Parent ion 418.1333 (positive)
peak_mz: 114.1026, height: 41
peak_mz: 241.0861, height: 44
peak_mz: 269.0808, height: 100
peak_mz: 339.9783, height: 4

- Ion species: [M+H]+
- Deduce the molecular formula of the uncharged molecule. C21H23NO6S
- Precursor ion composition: C21H24NO6S+
- Determine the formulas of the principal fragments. 269.0808 C16H13O4+; 241.0861 C15H13O3+
- Identify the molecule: N-(3-methyl-1,1-dioxidotetrahydro-3-thienyl)-2-(3,4,9-trimethyl-7-oxo-7H-furo[2,3-f]chromen-8-yl)acetamide
- Write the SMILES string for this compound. Cc1coc2c1c(C)cc1oc(=O)c(CC(=O)NC3(C)CCS(=O)(=O)C3)c(C)c12
- Which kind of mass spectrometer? Orbitrap ID-X
- Energy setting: 20% (normalized)
